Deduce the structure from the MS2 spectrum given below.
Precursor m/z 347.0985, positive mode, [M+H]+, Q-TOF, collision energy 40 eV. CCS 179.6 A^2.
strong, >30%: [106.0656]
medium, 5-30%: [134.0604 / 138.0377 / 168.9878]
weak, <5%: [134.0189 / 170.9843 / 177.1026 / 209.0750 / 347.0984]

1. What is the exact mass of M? 346.0907
2. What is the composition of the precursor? C18H20ClN2OS+
3. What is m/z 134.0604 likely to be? C8H8NO+
4. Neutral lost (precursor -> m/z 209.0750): C8H7Cl
5. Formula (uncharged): C18H19ClN2OS
6. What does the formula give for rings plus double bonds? 10
7. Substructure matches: amide; thioether; benzene ring; pyridine; aryl chloride
8. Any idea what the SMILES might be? O=C(CCc1ccncc1)N1CCSCC1c1ccc(Cl)cc1
